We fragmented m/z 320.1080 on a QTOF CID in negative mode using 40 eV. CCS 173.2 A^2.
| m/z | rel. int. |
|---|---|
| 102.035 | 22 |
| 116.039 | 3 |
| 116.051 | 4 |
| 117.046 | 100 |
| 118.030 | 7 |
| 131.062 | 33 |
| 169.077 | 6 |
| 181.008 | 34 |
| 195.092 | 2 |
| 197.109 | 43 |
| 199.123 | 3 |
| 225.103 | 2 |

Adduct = [M-H]-
Neutral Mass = 321.1147
Precursor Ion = C15H18N3O3S-
Fragments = 181.008 C7H5N2O2S-; 102.035 C7H4N-
Formula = C15H19N3O3S
Rdbe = 8
Groups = amide, nitrile, sulfonamide, benzene ring
Smiles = CNC(=O)C1(NS(=O)(=O)c2ccc(C#N)cc2)CCCCC1
